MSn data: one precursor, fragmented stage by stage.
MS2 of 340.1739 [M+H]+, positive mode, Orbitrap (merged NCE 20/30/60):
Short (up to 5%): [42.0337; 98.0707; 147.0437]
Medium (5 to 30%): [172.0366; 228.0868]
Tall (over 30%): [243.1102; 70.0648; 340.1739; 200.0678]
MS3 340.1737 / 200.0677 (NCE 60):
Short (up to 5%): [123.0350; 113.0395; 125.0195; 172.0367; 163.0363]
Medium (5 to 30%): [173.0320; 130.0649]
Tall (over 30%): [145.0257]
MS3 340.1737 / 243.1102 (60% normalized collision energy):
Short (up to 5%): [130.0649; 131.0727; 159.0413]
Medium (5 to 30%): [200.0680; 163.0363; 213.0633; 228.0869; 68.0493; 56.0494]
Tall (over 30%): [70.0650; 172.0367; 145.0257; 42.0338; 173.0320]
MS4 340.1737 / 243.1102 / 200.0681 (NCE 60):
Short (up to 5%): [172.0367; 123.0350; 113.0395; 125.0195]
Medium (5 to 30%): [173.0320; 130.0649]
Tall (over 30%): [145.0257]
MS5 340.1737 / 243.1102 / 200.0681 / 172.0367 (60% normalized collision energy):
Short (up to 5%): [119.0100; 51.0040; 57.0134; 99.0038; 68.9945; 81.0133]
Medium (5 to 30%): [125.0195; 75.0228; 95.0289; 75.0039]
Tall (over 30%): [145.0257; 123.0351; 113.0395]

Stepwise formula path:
C16H21F3N5+, minus C6H12N4 gives C10H9F3N+
C16H21F3N5+, minus C4H7N3 gives C12H14F3N2+, minus C2H5N gives C10H9F3N+, minus C2H4 gives C8H5F3N+
Q: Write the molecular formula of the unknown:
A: C16H20F3N5
Q: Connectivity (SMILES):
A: Cc1nnc(CN2CCN(c3cccc(C(F)(F)F)c3)CC2)n1C
